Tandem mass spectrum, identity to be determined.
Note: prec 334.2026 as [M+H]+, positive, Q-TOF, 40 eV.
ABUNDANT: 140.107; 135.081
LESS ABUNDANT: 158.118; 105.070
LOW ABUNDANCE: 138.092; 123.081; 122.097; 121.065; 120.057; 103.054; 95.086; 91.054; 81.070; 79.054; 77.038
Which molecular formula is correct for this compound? C19H27NO4
Which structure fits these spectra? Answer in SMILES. COc1ccccc1C(C)CC(=O)N1CCCCC1CCC(=O)O
